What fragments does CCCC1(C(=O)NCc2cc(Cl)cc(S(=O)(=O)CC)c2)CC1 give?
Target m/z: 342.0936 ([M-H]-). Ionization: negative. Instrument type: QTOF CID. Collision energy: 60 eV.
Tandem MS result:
63.963 <29>
93.002 <73>
118.030 <53>
125.987 <100>
138.011 <14>
154.006 <24>
173.954 <32>
179.986 <36>
Ion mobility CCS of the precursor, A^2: 178.8
